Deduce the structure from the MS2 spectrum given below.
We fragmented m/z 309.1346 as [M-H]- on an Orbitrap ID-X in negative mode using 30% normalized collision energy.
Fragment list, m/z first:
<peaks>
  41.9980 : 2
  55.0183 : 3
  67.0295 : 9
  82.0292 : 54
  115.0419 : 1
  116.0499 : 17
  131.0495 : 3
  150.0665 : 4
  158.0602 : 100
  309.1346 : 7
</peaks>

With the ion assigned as [M-H]-, the free molecule has mass 309.1346 + 1.0073 = 310.1419.
Candidates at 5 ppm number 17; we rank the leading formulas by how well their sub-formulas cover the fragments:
C10H15FN10O +1.4 ppm, 100%
C17H18N4O2 -3.5 ppm, 100%
C8H20FN8O2P -3.9 ppm, 91%
C9H20ClFN8O -4.5 ppm, 88%
C9H22N6O4S -1.4 ppm, 87%
Equal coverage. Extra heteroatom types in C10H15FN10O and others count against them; C17H18N4O2 stands (-3.5 ppm, RDBE 11).
What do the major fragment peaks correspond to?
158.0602 C10H8NO-, loss of C7H9N3O
150.0665 C7H8N3O-, loss of C10H9NO
116.0499 C8H6N-, loss of C9H11N3O2
82.0292 C4H4NO-, loss of C13H13N3O
67.0295 C3H3N2-, loss of C14H14N2O2
Putative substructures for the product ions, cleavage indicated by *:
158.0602 *c1c(-c2ccccc2)noc1C
150.0665 *C(=O)NCCCn1ccnc1
82.0292 *c1noc(C)c1*
67.0295 *n1ccnc1
The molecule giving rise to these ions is Cc1onc(-c2ccccc2)c1C(=O)NCCCn1ccnc1 (C17H18N4O2).
